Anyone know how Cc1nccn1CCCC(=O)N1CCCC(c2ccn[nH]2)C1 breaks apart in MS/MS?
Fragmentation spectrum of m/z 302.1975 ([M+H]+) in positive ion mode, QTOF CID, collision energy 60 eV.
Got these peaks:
220.145: 18 "C12H18N3O+" | 135.092: 53 "C8H11N2+" | 133.076: 22 "C8H9N2+" | 108.081: 11 "C7H10N+" | 107.061: 31 "C6H7N2+" | 98.060: 11 "C5H8NO+" | 81.045: 100 "C4H5N2+" | 80.049: 16 "C5H6N+"
